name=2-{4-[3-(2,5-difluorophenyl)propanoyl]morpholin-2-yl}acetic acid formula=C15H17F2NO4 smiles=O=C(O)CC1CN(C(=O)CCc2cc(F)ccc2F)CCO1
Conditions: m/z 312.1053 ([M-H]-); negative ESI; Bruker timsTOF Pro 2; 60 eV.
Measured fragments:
major: 93.0144 113.0204 137.0404
moderate: 73.0082 119.0301 135.0249 139.0361 165.0353
minor: 101.0392
